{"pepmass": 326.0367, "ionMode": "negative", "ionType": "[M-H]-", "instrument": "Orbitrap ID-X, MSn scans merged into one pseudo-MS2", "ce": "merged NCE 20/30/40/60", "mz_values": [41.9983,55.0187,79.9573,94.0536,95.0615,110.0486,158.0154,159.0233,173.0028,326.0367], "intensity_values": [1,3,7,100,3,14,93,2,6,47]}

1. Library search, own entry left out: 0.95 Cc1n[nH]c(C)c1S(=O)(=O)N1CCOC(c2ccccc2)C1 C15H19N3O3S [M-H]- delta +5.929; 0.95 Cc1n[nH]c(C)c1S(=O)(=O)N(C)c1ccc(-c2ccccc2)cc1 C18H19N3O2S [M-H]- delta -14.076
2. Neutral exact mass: 327.0444
3. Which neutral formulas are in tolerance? C12H14N3O4PS (-0.9 ppm), C13H14ClN3O3S (-1.4 ppm), C8H17ClF3N3OS2 (-4.3 ppm); 50 CHNOPSFCl formulas within 5 ppm
4. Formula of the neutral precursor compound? C13H14ClN3O3S
5. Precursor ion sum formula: C13H13ClN3O3S-
6. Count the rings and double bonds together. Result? 8
7. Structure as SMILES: Cc1n[nH]c(C)c1S(=O)(=O)N1CCOc2ccc(Cl)cc21
